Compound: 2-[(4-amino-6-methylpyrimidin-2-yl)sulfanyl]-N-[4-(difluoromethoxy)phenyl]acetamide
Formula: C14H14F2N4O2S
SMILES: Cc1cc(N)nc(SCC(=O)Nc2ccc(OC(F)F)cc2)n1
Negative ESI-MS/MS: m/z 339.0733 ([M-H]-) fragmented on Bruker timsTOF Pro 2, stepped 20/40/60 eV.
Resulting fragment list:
strong (>30%): 265.0913
medium (5-30%): 339.0746 [C14H13F2N4O2S-] 183.0379 180.0239 [C7H6N3OS-] 163.0314 140.0289 [C5H6N3S-] 132.0330 115.0306 106.0412 [C5H4N3-] 72.9755 [C2HOS-]
weak (<5%): 214.0859 158.0421 [C7H6F2NO-] 154.0441 [C6H8N3S-] 143.0249 107.0389
CCS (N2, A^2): 176.2
